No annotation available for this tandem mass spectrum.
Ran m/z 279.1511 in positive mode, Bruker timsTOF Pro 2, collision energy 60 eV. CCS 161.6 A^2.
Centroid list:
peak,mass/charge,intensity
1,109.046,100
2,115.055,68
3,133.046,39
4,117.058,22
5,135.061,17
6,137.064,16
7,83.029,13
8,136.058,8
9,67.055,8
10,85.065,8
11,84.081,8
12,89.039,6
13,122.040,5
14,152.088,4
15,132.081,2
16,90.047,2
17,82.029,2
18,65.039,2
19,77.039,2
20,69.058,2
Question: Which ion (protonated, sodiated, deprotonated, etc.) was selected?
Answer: [M+H]+
Question: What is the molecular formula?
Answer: C15H19FN2O2
Question: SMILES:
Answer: O=C(NCC1CCCO1)NC1CC1c1ccccc1F
